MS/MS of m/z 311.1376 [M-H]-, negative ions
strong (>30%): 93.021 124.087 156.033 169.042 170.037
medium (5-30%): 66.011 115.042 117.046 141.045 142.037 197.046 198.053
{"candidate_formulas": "C14H16N8O (+0.5 ppm), C14H24F3O2P (-5.5 ppm), C9H22FN6O3P (-8.4 ppm); 35 CHNOPSFCl formulas within 10 ppm", "formula": "C14H16N8O", "groups": "amide; benzene ring", "smiles": "CC(C)(C)n1cnc(C(=O)Nc2ccccc2-c2nn[nH]n2)n1", "instrument": "Bruker timsTOF Pro 2", "collision_energy": "60 eV", "ccs": "176.4"}
